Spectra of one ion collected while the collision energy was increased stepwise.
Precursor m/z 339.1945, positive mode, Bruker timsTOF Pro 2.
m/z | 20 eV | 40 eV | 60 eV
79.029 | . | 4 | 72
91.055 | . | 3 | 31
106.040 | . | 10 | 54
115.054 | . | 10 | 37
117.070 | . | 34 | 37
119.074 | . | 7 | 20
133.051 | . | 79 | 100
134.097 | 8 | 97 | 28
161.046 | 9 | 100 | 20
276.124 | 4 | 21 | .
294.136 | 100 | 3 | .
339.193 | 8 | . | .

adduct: [M+NH4]+
fragments: 294.136 C13H20N5OS+; 119.074 C8H9N+; 79.029 C4H3N2+
formula: C15H23N5OS
smiles: Cc1c(CNC(=O)NC(CC)c2nccs2)c(C)nn1CC
